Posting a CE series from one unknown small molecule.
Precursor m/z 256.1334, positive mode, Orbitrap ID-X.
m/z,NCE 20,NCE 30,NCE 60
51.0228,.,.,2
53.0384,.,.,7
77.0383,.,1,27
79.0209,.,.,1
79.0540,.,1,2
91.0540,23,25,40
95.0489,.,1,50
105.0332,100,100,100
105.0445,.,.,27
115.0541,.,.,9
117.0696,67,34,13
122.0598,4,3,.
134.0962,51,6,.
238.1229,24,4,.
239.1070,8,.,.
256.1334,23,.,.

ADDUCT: [M+H]+
FRAGMENTS: 238.1229 C16H16NO+, 134.0962 C9H12N+, 117.0696 C9H9+, 105.0332 C7H5O+, 91.0540 C7H7+, 77.0383 C6H5+
FORMULA: C16H17NO2
CLASS: Benzene and substituted derivatives / Phenethylamines
NAME: N-benzoylphenylalaninol
SMILES: O=C(NC(CO)Cc1ccccc1)c1ccccc1
